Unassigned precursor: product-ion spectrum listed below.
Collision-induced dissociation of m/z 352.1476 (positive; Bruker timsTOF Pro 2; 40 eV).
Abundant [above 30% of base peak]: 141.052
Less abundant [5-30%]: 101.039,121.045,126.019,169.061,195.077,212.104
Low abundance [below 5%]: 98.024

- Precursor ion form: [M+H]+
- Give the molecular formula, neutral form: C17H19F2N3O3
- Connectivity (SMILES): COc1cc(C(=O)N2CCN(C(C)c3ccc(F)cc3F)CC2)on1
